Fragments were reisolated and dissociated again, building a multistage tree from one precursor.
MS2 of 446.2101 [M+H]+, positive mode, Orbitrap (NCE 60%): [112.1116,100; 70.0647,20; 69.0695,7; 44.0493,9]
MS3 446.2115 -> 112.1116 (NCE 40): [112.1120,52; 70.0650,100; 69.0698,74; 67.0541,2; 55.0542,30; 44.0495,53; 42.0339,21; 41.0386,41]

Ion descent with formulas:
C23H32N3O4S+ -(C16H18N2O4S)-> C7H14N+
FORMULA: C23H31N3O4S
SMILES: COC(=O)c1sc2nc(C)c3c(c2c1NC(=O)CN1CCC(C)CC1)CC(C)(C)OC3
